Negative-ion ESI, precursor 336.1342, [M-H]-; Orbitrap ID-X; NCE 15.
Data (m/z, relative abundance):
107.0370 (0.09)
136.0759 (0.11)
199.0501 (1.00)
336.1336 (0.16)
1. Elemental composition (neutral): C19H19N3O3
2. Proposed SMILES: CCOc1ccc(NC(=O)NCc2ccnc(-c3ccco3)c2)cc1
